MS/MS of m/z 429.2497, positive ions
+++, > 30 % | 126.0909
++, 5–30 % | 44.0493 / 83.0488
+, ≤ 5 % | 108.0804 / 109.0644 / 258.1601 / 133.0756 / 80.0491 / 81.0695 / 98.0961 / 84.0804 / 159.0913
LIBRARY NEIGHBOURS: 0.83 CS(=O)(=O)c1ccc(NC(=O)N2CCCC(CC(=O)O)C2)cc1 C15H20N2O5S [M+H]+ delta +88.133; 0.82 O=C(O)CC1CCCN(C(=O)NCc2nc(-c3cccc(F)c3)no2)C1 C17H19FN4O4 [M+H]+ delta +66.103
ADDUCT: [M+H]+
CANDIDATE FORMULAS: C22H40Cl2F2O (0.0 ppm), C14H34FN8O4P (-0.1 ppm), C23H32N4O4 (+0.2 ppm), C15H34ClFN8O3 (-0.5 ppm), C21H37N2O5P (-3.7 ppm); 43 CHNOPSFCl formulas within 5 ppm
FORMULA: C23H32N4O4
FRAGMENTS: 126.0909 C7H12NO+, 83.0488 C5H7O+, 44.0493 C2H6N+
SMILES: Cc1ccccc1-c1noc(CC2CCCN(C(=O)C(C)NC(=O)OC(C)(C)C)C2)n1
INSTRUMENT: Orbitrap ID-X
COLLISION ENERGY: NCE 60%
